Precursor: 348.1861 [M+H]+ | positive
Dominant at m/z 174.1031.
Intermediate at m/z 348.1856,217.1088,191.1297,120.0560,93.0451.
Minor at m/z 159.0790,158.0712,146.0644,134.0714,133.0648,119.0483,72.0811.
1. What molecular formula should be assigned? C17H25N5OS
2. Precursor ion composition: C17H26N5OS+
3. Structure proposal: CSC1CCC(NC(=O)NC(c2nnc3ccccn23)C(C)C)C1
4. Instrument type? Bruker timsTOF Pro 2
5. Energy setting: 20/40/60 eV combined
6. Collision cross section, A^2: 188.8
